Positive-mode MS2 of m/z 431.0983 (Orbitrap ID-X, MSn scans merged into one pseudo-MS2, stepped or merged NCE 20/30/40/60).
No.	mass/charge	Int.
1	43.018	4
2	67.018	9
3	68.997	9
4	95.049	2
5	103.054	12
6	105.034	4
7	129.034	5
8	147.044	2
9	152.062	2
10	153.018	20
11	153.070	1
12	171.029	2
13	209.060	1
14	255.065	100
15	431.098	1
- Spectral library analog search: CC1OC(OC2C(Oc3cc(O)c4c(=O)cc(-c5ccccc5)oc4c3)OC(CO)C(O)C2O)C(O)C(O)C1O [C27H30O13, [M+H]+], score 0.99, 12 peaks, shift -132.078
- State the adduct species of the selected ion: [M+H]+
- Which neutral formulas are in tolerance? C21H18O10 (+2.4 ppm), C13H19F5O10 (+2.8 ppm), C16H25Cl2F5OS (-3.0 ppm), C12H23N4O9PS (-3.1 ppm); 152 CHNOPSFCl formulas within 5 ppm
- What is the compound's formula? C21H18O10
- Neutral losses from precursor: C6H8O6 (an anhydro-hexuronic acid) to 255.065
- Characteristic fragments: 153.018 = flavonoid A-ring RDA ion (1,3A+)
- Which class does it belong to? Flavonoids / Flavonoid glycosides
- Annotation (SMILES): O=C(O)C1OC(Oc2cc(O)c3c(=O)cc(-c4ccccc4)oc3c2)C(O)C(O)C1O
- Library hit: Chrysin 7-glucuronide
- Anyone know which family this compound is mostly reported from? Lamiaceae
